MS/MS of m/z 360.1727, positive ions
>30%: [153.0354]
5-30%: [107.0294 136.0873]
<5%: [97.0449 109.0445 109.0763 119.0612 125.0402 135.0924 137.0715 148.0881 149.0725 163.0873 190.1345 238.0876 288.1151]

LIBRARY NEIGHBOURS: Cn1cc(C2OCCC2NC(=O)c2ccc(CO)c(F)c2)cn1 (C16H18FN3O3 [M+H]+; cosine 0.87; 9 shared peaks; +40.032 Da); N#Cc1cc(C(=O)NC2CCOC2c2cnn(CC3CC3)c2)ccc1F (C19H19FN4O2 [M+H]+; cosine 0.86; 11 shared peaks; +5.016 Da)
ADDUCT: [M+H]+
FORMULA: C19H22FN3O3
PRECURSOR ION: C19H23FN3O3+
RDBE: 10
SMILES: O=C(NC1CCOC1c1cnn(CC2CC2)c1)c1ccc(CO)c(F)c1
INSTRUMENT: Bruker timsTOF Pro 2
COLLISION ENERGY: 40 eV
CCS: 195.3
